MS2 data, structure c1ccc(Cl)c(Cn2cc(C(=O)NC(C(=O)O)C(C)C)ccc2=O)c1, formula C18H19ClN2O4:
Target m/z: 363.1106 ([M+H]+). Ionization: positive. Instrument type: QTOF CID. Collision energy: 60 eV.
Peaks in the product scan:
89.0397 : 14 = C7H5+, 99.0007 : 8, 125.0159 : 100 = C7H6Cl+
